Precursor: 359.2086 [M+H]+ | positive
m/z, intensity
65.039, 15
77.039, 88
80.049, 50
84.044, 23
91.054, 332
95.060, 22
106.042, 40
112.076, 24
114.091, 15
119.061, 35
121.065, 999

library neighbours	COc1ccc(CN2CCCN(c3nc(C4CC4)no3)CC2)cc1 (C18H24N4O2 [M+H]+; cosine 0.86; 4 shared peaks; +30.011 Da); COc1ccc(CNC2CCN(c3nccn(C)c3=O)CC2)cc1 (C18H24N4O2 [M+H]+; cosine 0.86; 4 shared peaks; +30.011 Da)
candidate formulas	C10H28FN8O3P (+2.0 ppm), C19H26N4O3 (+2.3 ppm), C17H28F2N4S (+2.9 ppm), C11H31ClN8OS (-4.7 ppm), C14H32FN2O5P (-5.5 ppm); 44 CHNOPSFCl formulas within 10 ppm
formula	C19H26N4O3
smiles	COc1cccc(CN(C)C(=O)CN2CC(OC)CC2c2ncc[nH]2)c1
instrument	Bruker timsTOF Pro 2
collision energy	60 eV
ccs	187.1
